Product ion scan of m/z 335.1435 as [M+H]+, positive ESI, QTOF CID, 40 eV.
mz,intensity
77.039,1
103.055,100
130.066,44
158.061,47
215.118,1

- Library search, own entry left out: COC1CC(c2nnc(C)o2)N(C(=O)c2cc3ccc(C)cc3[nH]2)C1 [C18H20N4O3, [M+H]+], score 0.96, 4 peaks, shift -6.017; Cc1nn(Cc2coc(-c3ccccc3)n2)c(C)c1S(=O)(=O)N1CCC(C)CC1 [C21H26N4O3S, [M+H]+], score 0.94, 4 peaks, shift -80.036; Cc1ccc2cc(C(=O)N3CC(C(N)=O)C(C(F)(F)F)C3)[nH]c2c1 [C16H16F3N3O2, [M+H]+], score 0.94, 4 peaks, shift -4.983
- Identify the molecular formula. C17H22N2O3S
- Formula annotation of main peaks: 158.061 C10H8NO+, 130.066 C9H8N+
- Anyone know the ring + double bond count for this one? 8
- Functional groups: sulfonamide; benzene ring
- Structure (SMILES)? C=CCN(Cc1coc(-c2ccccc2)n1)S(=O)(=O)C(C)(C)C
- Compound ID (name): 2-methyl-N-[(2-phenyl-1,3-oxazol-4-yl)methyl]-N-(prop-2-en-1-yl)propane-2-sulfonamide
